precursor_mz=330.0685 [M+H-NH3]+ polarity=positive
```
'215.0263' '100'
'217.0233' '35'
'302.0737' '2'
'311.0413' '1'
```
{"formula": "C18H16ClFN2O2", "smiles": "NC(=O)C1CC(F)CN1C(=O)c1cc(-c2ccccc2)ccc1Cl", "instrument": "Bruker timsTOF Pro 2", "collision_energy": "20 eV", "ccs": "180.7"}
